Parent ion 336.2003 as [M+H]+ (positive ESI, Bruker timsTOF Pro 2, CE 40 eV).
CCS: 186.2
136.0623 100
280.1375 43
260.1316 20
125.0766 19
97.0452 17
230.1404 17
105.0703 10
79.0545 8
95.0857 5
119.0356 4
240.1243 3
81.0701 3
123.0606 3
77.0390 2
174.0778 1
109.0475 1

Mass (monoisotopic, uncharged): 335.1922. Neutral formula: C17H23F2N5. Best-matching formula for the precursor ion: C17H24F2N5+. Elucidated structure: CC(C)(C)n1ncc2c(NC3CCC4(CC3)CC4(F)F)ncnc21.
